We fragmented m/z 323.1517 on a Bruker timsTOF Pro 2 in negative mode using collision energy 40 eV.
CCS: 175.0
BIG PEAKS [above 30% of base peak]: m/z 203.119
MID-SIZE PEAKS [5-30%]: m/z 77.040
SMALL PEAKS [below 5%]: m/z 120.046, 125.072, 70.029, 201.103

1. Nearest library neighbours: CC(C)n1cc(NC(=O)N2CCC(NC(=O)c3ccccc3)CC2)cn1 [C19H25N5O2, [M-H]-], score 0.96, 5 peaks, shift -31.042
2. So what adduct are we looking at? [M-H]-
3. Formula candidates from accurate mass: C10H22ClFN8O (+0.2 ppm), C18H20N4O2 (+1.1 ppm), C10H21F5N4O2 (+1.6 ppm), C11H25FN6S2 (+7.3 ppm); 34 CHNOPSFCl formulas within 10 ppm
4. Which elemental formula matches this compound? C18H20N4O2
5. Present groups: amide, urea, benzene ring, pyridine, piperidine
6. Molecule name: 4-benzamido-N-(pyridin-3-yl)piperidine-1-carboxamide
7. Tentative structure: O=C(NC1CCN(C(=O)Nc2cccnc2)CC1)c1ccccc1
